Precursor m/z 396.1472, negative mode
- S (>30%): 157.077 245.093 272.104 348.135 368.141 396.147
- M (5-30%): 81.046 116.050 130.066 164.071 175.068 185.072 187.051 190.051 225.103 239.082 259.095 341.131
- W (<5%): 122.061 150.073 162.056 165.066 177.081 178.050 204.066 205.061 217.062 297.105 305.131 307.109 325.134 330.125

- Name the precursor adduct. [M-H]-
- Neutral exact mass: 397.1550
- Candidate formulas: C18H22F3N5S (-0.8 ppm), C20H20FN5O3 (-1.4 ppm), C18H25FN3O4P (-5.5 ppm), C11H27Cl2F2N7O2 (-6.7 ppm); 108 CHNOPSFCl formulas within 10 ppm
- Neutral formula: C20H20FN5O3
- Present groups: amide; lactam; benzene ring; furan; aryl fluoride
- In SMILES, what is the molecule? Cc1c(NC(=O)C2CC(=O)N(Cc3ccco3)C2)nnn1Cc1ccccc1F
- Instrument: Bruker timsTOF Pro 2
- Collision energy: 20 eV
- Collision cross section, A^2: 200.8
